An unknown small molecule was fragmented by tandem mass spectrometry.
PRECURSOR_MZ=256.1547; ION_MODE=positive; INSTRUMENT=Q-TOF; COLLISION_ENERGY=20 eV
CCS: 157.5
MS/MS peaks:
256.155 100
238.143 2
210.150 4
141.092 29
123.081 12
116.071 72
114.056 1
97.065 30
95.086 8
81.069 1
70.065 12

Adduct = [M+H]+
Precursor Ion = C13H22NO4+
Fragments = 141.092 C8H13O2+; 116.071 C5H10NO2+; 97.065 C6H9O+
Diagnostic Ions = 70.065 = pyrrolinium (proline/pyrrolidine immonium)
Formula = C13H21NO4
Smiles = O=C(CCC1CCCOC1)N1CCCC1C(=O)O
